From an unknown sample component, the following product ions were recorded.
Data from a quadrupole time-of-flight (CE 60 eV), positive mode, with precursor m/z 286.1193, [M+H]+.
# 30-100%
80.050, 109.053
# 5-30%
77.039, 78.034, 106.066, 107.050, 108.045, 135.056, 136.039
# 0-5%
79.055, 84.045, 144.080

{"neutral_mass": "285.1113", "precursor_ion": "C15H16N3O3+", "diagnostic_ions": "77.039 = phenyl", "formula": "C15H15N3O3", "rdbe": "10", "groups": "amide, benzene ring, pyridine", "smiles": "Cn1ccc(C(=O)Nc2ccc(CC(N)=O)cc2)cc1=O"}
